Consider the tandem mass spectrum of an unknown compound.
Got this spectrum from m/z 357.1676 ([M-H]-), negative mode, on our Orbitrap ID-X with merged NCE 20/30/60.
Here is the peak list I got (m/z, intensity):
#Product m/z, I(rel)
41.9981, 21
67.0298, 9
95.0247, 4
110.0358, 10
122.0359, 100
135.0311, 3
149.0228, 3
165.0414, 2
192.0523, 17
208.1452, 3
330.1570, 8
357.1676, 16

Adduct [M-H]- -> M = 357.1676 + 1.0073 = 358.1749 Da
Within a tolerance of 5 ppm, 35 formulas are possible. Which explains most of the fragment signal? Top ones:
C12H23ClN10O +1.1 ppm, 100%
C17H22N6O3 -1.3 ppm, 100%
C11H23N10O2P +1.6 ppm, 100%
C17H25ClF2N4 +3.6 ppm, 77%
C14H23FN6O4 -4.5 ppm, 100%
Rather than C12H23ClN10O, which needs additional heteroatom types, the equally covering C17H22N6O3 is selected (-1.3 ppm, RDBE 10).
Main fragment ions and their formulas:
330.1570 C16H20N5O3-, loss of hydrogen cyanide (CHN)
192.0523 C7H6N5O2-, loss of C10H15NO
95.0247 C4H3N2O-, loss of C13H18N4O2
67.0298 C3H3N2-, loss of C14H18N4O3
41.9981 CNO-, loss of C16H21N5O2; cyanate
Fragmentation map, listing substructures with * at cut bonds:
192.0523 *NC(=O)Cn1ncn2nccc2c1=O
95.0247 *NC1CC(=O)N(*)C1
Everything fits O=C(Cn1ncn2nccc2c1=O)NC1CC(=O)N(C2CCCCC2)C1, a C17H22N6O3 molecule.
